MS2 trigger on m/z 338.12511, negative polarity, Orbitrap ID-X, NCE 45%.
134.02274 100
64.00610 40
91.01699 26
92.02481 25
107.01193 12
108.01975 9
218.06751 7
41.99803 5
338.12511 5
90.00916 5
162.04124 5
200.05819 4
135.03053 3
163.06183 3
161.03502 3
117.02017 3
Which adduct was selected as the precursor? [M-H]-. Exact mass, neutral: 339.1331. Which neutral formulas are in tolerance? C13H21F3N3O2P (+0.1 ppm), C16H21NO7 (+1.7 ppm), C17H17N5O3 (-2.2 ppm), C10H23ClN7O2P (-4.6 ppm); 26 CHNOPSFCl formulas within 5 ppm. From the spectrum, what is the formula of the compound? C17H17N5O3. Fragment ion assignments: 218.06751 C9H8N5O2-, 162.04124 C6H4N5O-, 135.03053 C5H3N4O-, 134.02274 C5H2N4O-, 41.99803 CNO-. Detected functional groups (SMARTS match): amide, ketone, benzene ring. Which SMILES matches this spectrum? CCOc1nccn2c(CNC(=O)c3ccc(C(C)=O)cc3)nnc12.
